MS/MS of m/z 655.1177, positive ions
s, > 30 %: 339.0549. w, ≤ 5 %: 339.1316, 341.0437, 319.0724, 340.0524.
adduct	[2M+Na]+
formula	C13H17ClN2O3S
instrument	Bruker timsTOF Pro 2
collision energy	40 eV
ccs	228.2
